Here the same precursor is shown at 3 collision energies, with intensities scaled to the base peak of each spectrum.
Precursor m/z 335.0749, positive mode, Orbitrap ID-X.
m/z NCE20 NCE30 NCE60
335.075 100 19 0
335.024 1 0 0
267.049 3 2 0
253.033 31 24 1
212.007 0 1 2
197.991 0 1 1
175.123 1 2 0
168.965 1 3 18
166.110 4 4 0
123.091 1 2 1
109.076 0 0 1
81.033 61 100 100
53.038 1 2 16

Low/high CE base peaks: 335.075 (C16H20BrN2O+) / 81.033 (C5H5O+).
Adduct: [M+H]+
Fragments: 253.033 C11H14BrN2+, 168.965 C7H6Br+, 81.033 C5H5O+, 53.038 C4H5+
Formula: C16H19BrN2O
Smiles: Brc1ccccc1CN1CCN(Cc2ccco2)CC1
Name: 1-(2-Bromobenzyl)-4-(2-furylmethyl)piperazine
